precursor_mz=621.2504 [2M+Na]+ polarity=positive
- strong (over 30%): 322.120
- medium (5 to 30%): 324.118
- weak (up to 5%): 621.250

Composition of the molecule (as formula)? C13H21N3O3S
Instrument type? Bruker timsTOF Pro 2
CE: stepped 20/40/60 eV
Collision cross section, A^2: 249.1
